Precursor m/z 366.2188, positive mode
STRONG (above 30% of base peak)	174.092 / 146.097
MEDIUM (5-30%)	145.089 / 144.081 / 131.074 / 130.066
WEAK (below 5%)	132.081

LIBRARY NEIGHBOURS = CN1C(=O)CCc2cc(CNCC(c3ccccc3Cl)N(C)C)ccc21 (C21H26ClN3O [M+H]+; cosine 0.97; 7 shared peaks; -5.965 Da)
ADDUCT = [M+H]+
FORMULA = C22H27N3O2
FRAGMENTS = 174.092 C11H12NO+, 146.097 C10H12N+, 145.089 C10H11N+, 144.081 C10H10N+, 132.081 C9H10N+, 131.074 C9H9N+, 130.066 C9H8N+
SMILES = N(Cc1ccc2c(c1)CCC(=O)N2C)C(Cc1ccccc1)C(=O)N(C)C
INSTRUMENT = Bruker timsTOF Pro 2
COLLISION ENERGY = 60 eV
CCS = 192.2
